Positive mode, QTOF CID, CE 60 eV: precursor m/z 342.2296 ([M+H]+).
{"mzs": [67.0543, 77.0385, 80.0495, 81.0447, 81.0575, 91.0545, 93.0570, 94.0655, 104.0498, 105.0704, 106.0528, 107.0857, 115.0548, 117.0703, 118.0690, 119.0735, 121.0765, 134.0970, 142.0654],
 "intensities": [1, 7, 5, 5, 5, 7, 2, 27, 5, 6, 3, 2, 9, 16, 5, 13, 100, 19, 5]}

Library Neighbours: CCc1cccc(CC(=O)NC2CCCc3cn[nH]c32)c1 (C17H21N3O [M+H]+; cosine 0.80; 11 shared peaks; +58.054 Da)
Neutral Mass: 341.2216
Formula: C19H27N5O
Smiles: Cc1ccc(C(CNC(=O)NC2CCCc3cn[nH]c32)N(C)C)cc1
